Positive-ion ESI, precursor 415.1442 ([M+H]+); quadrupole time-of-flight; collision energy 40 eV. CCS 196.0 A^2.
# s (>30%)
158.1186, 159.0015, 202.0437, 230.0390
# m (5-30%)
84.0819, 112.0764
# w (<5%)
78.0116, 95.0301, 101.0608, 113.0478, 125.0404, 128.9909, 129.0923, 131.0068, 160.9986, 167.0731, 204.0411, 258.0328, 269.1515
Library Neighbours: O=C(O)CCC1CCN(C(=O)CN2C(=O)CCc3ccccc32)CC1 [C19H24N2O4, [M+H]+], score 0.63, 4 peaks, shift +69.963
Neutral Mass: 414.1358
Formula: C19H24ClFN2O5
Precursor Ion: C19H25ClFN2O5+
Fragments: 202.0437 C9H10ClFNO+, 159.0015 C7H5ClFO+, 158.1186 C8H16NO2+, 112.0764 C6H10NO+, 84.0819 C5H10N+
Diagnostic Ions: 84.0819 = tetrahydropyridinium (piperidine type)
Groups: ester; amide; benzene ring; piperidine; aryl fluoride; aryl chloride
Smiles: CCOC(=O)C1CCCN(C(=O)CN(C)C(=O)COc2ccc(F)cc2Cl)C1
